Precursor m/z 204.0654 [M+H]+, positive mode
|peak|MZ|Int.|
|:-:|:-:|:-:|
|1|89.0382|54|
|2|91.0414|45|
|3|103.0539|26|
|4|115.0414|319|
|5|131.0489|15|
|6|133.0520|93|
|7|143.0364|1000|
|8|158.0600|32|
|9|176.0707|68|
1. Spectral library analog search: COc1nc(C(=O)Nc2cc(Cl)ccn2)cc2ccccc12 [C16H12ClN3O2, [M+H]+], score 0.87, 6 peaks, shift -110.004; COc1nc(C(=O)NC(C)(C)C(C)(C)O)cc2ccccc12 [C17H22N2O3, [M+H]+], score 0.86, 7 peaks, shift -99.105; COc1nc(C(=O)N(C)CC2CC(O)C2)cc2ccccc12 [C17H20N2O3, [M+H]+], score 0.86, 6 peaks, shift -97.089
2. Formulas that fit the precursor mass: C9H11F2NS (+0.5 ppm), C11H9NO3 (-0.6 ppm), C6H10ClN5O (+3.6 ppm), C5H10N5O2P (+4.5 ppm)
3. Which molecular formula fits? C11H9NO3
4. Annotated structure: COc1nc(C(=O)O)cc2ccccc12
5. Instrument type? Orbitrap ID-X
6. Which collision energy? NCE 60%
